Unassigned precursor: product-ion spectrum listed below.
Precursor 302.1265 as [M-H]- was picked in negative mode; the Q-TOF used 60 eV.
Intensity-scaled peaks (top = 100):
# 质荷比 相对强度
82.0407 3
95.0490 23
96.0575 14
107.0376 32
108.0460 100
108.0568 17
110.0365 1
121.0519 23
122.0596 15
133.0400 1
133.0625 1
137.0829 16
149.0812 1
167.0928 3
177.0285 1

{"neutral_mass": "303.1331", "formula": "C14H17N5O3", "smiles": "O1CCN(C(=O)c2cncc(C)c2O)CC1c1nc(C)n[nH]1"}
